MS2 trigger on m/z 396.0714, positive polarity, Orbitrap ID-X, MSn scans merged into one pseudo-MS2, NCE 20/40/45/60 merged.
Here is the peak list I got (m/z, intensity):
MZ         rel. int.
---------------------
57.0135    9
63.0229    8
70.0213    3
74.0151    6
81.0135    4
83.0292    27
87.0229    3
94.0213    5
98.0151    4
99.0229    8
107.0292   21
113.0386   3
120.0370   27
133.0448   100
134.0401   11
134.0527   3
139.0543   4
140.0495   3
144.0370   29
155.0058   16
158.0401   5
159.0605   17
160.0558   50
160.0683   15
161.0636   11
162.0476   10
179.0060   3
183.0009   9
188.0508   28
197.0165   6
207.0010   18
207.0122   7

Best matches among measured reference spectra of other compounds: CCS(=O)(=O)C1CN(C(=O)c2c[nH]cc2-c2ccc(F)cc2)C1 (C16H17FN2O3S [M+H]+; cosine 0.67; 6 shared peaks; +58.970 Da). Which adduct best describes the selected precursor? [M+H]+. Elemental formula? C18H13ClF3N3O2. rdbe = 12. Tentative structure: COC(=O)C1=C(C)NC(c2ncc(F)cc2F)=NC1c1ccc(F)cc1Cl. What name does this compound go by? Bay 41-4109 racemate.
